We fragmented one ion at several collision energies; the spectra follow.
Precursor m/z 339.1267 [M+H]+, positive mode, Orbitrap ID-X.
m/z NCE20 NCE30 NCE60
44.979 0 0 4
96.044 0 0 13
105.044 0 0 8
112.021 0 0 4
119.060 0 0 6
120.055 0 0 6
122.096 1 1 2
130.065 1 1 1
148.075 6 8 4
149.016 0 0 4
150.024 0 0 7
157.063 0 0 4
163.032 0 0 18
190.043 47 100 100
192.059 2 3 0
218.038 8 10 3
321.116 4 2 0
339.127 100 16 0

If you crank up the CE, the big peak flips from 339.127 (C18H19N4OS+) to 190.043 (C9H8N3S+).
{"fragments": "218.038 C10H8N3OS+, 190.043 C9H8N3S+", "formula": "C18H18N4OS", "smiles": "CCc1ccccc1NC(=O)Cc1csc(Nc2ccccn2)n1"}
